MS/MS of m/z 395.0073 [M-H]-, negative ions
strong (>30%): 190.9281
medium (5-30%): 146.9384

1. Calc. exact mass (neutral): 396.0146
2. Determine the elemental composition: C12H19Cl3O8
3. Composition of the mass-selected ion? C12H18Cl3O8-
4. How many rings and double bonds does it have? 2
5. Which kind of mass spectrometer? Orbitrap ID-X
6. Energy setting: NCE 20%
